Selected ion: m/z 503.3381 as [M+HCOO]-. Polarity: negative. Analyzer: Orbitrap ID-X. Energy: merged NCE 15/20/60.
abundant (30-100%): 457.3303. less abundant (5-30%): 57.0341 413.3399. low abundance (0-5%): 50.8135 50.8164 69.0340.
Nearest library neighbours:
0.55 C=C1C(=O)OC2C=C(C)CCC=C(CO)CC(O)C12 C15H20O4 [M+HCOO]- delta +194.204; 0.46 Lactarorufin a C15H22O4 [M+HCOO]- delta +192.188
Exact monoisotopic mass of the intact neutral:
458.3396
Possible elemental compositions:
C29H46O4 (+0.6 ppm), C27H48F2OS (+1.1 ppm), C20H40F2N10 (-1.4 ppm), C24H47ClN4O2 (+2.5 ppm), C17H41F3N10O (-3.9 ppm); 17 CHNOPSFCl formulas within 5 ppm
Neutral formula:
C29H46O4
Give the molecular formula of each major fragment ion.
457.3303 C29H45O4-, 69.0340 C4H5O-, 57.0341 C3H5O-
Any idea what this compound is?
Platanic acid
In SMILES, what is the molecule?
CC(=O)C1CCC2(C(=O)O)CCC3(C)C(CCC4C5(C)CCC(O)C(C)(C)C5CCC43C)C12
In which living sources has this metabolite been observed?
Melaleuca ericifolia, Melaleuca leucadendra
